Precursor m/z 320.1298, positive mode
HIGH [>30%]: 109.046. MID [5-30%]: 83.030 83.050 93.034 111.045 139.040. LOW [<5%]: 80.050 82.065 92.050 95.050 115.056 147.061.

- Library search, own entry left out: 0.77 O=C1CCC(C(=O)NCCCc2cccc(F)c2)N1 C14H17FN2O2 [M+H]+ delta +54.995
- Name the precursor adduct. [M+H]+
- Possible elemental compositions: C10H18FN7O2S (-0.5 ppm), C17H18FNO4 (+1.7 ppm), C18H14FN5 (-2.5 ppm), C12H21N3O5S (+7.3 ppm); 45 CHNOPSFCl formulas within 10 ppm
- Molecular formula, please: C17H18FNO4
- What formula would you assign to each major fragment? 109.046 C7H6F+; 83.050 C5H7O+
- Best-matching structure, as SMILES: Cc1cc(CNC(=O)C(C)Cc2cccc(F)c2)oc1C(=O)O
- Which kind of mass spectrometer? Bruker timsTOF Pro 2
- Which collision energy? 60 eV
- Collision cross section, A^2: 170.5
